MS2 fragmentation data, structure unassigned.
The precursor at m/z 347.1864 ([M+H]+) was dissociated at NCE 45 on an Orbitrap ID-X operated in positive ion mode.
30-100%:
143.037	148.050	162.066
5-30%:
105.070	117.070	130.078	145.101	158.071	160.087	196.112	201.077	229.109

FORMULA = C21H22N4O
SMILES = Cc1ccccc1C1CC(N(C(=O)c2cnc3nccn3c2)C2CC2)C1
